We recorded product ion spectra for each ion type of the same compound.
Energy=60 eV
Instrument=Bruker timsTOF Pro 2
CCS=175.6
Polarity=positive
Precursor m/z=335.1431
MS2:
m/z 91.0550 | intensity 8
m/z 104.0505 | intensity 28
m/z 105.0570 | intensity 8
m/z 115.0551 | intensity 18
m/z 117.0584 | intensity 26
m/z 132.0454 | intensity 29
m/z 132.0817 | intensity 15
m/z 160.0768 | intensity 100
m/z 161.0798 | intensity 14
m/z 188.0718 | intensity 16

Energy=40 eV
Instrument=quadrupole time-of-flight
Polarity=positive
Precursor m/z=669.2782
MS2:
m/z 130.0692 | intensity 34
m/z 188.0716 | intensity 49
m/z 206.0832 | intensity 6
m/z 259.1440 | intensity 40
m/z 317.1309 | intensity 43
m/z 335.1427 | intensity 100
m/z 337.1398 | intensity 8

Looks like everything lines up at 334.1358 from 335.1431 as [M+H]+, 334.1355 from 669.2782 as [2M+H]+ neutral.
formula: C17H22N2O3S
fragments: from the [M+H]+ precursor, 160.0768 C10H10NO+, 132.0454 C8H6NO+, 117.0584 C8H7N+, 115.0551 C9H7+, 104.0505 C7H6N+
smiles: CC1(C)CN(C(=O)c2cccc(N3CCCC3=O)c2)CCS1=O
